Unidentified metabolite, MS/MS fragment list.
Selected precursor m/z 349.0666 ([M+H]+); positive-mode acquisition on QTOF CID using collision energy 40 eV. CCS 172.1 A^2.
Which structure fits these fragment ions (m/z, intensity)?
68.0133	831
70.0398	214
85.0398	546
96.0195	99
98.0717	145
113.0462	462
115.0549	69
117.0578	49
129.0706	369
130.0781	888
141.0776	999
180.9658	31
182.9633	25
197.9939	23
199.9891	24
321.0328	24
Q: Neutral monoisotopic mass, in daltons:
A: 348.0586
Q: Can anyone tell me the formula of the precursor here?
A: C15H18BrN4O+
Q: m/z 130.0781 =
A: C10H10+
Q: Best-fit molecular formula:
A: C15H17BrN4O
Q: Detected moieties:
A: amide; benzene ring; aryl bromide
Q: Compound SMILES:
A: CCn1nncc1C(=O)NC1(c2ccccc2Br)CCC1
